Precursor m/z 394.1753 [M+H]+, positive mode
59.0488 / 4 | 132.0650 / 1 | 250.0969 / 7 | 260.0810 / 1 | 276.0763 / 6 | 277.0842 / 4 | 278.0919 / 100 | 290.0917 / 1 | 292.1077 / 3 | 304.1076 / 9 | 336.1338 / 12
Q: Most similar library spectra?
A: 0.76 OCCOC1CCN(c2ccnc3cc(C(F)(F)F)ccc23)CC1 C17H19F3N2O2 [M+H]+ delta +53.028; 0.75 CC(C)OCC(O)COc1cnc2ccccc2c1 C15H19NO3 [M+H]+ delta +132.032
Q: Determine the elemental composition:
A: C22H23N3O4
Q: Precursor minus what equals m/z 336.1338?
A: C3H6O
Q: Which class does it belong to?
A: Benzodiazines
Q: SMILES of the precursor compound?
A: C#Cc1cccc(Nc2ncnc3cc(OCCOC)c(OCCOC)cc23)c1
Q: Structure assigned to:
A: Erlotinib
Q: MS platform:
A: Orbitrap ID-X
Q: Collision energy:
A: 45% (normalized)
